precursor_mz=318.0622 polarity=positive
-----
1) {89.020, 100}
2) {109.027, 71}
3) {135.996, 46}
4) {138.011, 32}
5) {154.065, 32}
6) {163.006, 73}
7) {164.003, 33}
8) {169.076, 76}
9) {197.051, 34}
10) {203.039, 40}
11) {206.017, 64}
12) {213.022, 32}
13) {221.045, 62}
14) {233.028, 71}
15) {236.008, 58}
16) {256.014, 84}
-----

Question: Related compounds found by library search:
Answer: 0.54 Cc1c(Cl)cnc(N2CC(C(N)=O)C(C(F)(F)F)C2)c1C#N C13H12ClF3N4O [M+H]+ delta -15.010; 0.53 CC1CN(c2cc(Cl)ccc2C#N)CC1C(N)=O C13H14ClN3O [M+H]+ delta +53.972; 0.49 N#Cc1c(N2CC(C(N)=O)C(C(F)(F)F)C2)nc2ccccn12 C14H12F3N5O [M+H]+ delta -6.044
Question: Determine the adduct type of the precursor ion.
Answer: [M+H]+
Question: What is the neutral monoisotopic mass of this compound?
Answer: 317.0543
Question: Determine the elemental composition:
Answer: C13H11ClF3N3O
Question: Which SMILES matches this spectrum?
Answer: FC(F)(F)C1CN(c2cc(Cl)ccc2C#N)CC1C(N)=O
Question: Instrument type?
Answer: Bruker timsTOF Pro 2
Question: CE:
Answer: 60 eV
Question: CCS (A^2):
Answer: 163.4
